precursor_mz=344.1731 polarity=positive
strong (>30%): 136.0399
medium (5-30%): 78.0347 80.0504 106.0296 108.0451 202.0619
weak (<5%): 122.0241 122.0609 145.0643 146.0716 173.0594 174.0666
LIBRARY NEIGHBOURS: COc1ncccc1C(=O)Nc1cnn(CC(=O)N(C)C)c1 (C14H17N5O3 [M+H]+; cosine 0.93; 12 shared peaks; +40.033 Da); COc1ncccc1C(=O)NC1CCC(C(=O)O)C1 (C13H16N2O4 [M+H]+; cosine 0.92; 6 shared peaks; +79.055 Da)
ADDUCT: [M+H]+
FORMULA: C17H21N5O3
SMILES: COc1ncccc1C(=O)Nc1cnn(CC(=O)NC2CCCC2)c1
INSTRUMENT: Bruker timsTOF Pro 2
COLLISION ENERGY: 60 eV
